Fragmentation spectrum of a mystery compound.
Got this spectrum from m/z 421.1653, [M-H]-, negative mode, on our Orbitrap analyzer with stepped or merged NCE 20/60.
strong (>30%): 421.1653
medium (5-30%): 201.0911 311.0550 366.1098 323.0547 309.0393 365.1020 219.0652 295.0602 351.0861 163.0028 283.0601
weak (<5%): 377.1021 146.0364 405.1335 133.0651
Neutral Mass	422.1729
Precursor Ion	C25H25O6-
Fragments	366.1098 C21H18O6-; 365.1020 C21H17O6-; 351.0861 C20H15O6-; 311.0550 C17H11O6-; 309.0393 C17H9O6-; 295.0602 C17H11O5-; 283.0601 C16H11O5-; 201.0911 C13H13O2-
Neutral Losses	C4H8 (butene) to 365.1020
Formula	C25H26O6
Rdbe	13
Class	Flavonoids
Groups	phenol, benzene ring, prenyl
Smiles	CC(C)=CCc1cc(-c2cc(=O)c3c(O)cc(O)c(CC=C(C)C)c3o2)cc(O)c1O
Name	Epimedokoreanin B
